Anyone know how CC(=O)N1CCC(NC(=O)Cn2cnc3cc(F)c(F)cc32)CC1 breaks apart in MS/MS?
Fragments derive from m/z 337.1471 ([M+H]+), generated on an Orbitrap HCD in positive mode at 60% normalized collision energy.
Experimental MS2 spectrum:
**Major** 56.049 [C3H6N+]; 84.080 [C5H10N+]
**Moderate** 55.054 [C4H7+]; 82.065 [C5H8N+]; 141.102 [C7H13N2O+]; 155.041 [C7H5F2N2+]; 167.041 [C8H5F2N2+]; 195.036 [C9H5F2N2O+]
